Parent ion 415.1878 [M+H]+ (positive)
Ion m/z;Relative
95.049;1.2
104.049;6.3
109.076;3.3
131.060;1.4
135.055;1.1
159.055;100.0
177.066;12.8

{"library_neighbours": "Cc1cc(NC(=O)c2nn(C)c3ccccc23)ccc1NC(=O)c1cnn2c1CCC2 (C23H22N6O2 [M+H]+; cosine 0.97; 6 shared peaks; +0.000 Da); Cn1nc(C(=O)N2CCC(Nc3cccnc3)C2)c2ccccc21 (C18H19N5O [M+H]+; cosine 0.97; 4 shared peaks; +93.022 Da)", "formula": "C23H22N6O2", "fragments": "177.066 C9H9N2O2+; 159.055 C9H7N2O+; 109.076 C6H9N2+; 104.049 C7H6N+", "groups": "amide; benzene ring; imidazole; pyrazole", "smiles": "C(=O)(Nc1ccc(NC(=O)c2nn(C)c3ccccc23)cc1C)c1cnc2n1CCC2", "instrument": "Orbitrap ID-X", "collision_energy": "60% (normalized)"}
